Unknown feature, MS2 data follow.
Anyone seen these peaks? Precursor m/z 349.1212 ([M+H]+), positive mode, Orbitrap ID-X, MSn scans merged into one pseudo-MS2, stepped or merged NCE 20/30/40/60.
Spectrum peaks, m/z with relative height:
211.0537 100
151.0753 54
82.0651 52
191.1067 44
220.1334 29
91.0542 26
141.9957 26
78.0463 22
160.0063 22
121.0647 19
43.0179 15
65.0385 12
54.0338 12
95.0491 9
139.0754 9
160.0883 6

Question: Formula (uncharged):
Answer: C17H20N2O4S
Question: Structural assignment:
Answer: COc1ccc(C2CCCN2Cc2nc(C(=O)O)cs2)c(OC)c1
